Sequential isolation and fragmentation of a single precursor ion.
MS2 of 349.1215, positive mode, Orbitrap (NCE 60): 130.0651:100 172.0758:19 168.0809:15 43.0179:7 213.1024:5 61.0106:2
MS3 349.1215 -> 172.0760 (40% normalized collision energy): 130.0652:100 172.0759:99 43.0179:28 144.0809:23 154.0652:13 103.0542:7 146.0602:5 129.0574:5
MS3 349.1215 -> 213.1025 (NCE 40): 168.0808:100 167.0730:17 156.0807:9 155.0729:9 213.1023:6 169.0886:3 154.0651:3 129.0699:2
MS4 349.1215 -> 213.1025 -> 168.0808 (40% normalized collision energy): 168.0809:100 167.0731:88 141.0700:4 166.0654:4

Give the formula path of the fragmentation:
C17H21N2O4S+ -(C6H11NO3S)-> C11H10NO+
C17H21N2O4S+ -(C4H8O3S)-> C13H13N2O+ -(CH3NO)-> C12H10N+
- What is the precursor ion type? [M+H]+
- What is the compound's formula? C17H20N2O4S
- Deduced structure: CSCCC(NC(=O)Cn1cc(C(C)=O)c2ccccc21)C(=O)O
- Identify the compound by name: EiM08-11071
